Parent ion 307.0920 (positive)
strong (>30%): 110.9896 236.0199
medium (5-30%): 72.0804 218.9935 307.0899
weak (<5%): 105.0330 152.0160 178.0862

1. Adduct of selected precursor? [M+H]+
2. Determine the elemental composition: C15H18N2OS2
3. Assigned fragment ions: 236.0199 C11H10NOS2+; 218.9935 C11H7OS2+; 152.0160 C7H6NOS+; 110.9896 C5H3OS+; 72.0804 C4H10N+
4. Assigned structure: O=C(NCC(c1ccsc1)N1CCCC1)c1cccs1
5. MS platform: Orbitrap ID-X
6. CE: NCE 30
